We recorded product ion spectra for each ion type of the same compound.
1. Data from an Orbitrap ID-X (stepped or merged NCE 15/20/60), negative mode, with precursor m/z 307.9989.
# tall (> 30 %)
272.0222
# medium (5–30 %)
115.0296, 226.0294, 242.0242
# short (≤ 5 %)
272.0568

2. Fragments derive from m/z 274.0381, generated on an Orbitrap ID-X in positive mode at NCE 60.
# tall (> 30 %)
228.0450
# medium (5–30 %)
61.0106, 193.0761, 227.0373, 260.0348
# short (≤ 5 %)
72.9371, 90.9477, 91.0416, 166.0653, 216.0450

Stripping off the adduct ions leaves 273.0295 from 307.9989 as [M+Cl]-; 273.0308 from 274.0381 as [M+H]+.
Formula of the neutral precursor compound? C13H8ClN3O2
What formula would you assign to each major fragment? from the [M+H]+ precursor, 228.0450 C13H9ClN2+; 227.0373 C13H8ClN2+; 193.0761 C13H9N2+
Give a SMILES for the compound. O=[N+]([O-])c1ccc2nc(-c3ccc(Cl)cc3)[nH]c2c1
